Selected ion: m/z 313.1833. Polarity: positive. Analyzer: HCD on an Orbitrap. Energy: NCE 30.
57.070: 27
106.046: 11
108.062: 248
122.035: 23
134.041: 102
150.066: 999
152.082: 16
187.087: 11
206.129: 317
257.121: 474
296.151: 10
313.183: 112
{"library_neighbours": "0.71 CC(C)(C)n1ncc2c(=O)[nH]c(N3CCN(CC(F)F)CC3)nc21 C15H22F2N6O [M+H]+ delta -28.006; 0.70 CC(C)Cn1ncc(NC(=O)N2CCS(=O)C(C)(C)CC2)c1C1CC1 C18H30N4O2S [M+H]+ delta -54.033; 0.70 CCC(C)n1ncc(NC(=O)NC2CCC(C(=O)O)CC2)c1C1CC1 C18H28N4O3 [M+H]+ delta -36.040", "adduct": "[M+H]+", "neutral_mass": "312.1762", "formula": "C15H22F2N4O", "fragments": "257.121 C11H15F2N4O+; 206.129 C11H16N3O+; 150.066 C7H8N3O+; 134.041 C5H6F2NO+; 108.062 C4H8F2N+", "diagnostic_ions": "57.070 = butyl cation", "smiles": "CCC(C)n1ncc(NC(=O)N2CCC(F)(F)C2)c1C1CC1", "name": "N-[1-(butan-2-yl)-5-cyclopropyl-1H-pyrazol-4-yl]-3,3-difluoropyrrolidine-1-carboxamide"}
